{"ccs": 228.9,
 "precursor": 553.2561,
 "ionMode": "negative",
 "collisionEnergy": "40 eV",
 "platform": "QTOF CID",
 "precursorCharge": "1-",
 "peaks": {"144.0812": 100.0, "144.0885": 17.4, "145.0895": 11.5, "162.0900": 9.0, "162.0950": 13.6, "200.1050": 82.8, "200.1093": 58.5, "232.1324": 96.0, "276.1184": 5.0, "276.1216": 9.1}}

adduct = [2M-H]-
formula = C15H19NO4
fragments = 276.1216 C15H18NO4-; 232.1324 C14H18NO2-; 200.1093 C13H14NO-; 145.0895 C10H11N-; 144.0812 C10H10N-
rdbe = 7
smiles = C(=O)(NCC1(c2ccccc2OC)CC1)C(C)C(=O)O
name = 2-({[1-(2-methoxyphenyl)cyclopropyl]methyl}carbamoyl)-2-methylacetic acid
